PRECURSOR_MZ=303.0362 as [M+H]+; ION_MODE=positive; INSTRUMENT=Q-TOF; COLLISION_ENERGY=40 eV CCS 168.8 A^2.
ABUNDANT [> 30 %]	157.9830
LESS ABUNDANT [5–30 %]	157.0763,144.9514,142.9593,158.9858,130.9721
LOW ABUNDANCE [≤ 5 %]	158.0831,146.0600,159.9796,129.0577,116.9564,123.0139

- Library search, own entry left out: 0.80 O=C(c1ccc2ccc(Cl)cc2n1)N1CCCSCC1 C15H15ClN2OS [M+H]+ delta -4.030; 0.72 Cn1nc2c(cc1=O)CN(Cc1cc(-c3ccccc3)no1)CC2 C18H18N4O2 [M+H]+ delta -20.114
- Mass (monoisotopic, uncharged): 302.0281
- Candidate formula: C15H11ClN2OS
- Exercise: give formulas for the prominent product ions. 157.9830 C6H5ClNS+; 157.0763 C10H9N2+; 144.9514 C5H2ClOS+; 142.9593 C5H2ClNS+
- Which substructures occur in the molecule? amide, benzene ring, pyridine, thiophene, aryl chloride
- Candidate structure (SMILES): CN(C(=O)c1ccc(Cl)s1)c1cccc2ncccc12
